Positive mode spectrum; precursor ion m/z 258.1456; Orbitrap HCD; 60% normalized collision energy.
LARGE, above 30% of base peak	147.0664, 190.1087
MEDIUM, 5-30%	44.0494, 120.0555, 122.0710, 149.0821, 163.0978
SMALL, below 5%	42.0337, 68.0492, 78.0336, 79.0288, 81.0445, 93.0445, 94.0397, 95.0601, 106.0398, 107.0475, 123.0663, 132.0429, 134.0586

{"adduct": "[M+H]+", "formula": "C12H15N7", "fragments": "190.1087 C9H12N5+; 149.0821 C7H9N4+; 147.0664 C7H7N4+; 95.0601 C5H7N2+; 93.0445 C5H5N2+; 44.0494 C2H6N+", "smiles": "Cc1nc(NCCn2cccn2)c2cnn(C)c2n1"}
